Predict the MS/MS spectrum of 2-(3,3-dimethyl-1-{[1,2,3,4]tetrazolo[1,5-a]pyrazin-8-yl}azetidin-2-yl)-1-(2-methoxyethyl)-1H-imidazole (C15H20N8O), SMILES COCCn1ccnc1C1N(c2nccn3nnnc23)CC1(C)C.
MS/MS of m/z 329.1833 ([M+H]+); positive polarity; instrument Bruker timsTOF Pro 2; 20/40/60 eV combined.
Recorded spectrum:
94.0404 [59] 123.0921 [208] [C7H11N2+] 127.0869 [20] [C6H11N2O+] 149.1076 [21] [C9H13N2+] 175.0981 [25] 181.1341 [999] [C10H17N2O+] 301.1776 [86]
Ion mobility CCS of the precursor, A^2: 173.7
